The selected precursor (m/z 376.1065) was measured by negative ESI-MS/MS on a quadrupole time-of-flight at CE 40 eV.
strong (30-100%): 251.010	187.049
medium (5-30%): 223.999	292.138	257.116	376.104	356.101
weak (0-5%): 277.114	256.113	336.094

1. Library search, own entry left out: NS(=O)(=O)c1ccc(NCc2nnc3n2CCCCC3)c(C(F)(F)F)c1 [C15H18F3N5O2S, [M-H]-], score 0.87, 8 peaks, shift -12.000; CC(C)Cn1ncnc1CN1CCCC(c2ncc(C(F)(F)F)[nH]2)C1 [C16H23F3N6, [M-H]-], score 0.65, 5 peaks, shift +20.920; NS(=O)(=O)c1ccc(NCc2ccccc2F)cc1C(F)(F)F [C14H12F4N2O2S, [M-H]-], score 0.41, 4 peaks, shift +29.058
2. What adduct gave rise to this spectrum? [M-H]-
3. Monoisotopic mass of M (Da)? 377.1133
4. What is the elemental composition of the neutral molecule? C14H18F3N5O2S
5. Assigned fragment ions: 356.101 C14H16F2N5O2S-, 277.114 C13H17N4OS-, 251.010 C8H6F3N2O2S-
6. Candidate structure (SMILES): CC(C)c1nnc(CNc2ccc(S(N)(=O)=O)cc2C(F)(F)F)n1C
